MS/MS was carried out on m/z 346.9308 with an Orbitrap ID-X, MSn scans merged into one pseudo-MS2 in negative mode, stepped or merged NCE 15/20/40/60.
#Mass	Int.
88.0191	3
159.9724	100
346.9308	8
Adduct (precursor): [M-H]-
Molecular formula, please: C13H8Cl4N2O
Can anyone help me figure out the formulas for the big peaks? 159.9724 C6H4Cl2N-; 88.0191 C6H2N-
Substance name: 1,3-bis(3,5-dichlorophenyl)urea
2D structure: O=C(Nc1cc(Cl)cc(Cl)c1)Nc1cc(Cl)cc(Cl)c1
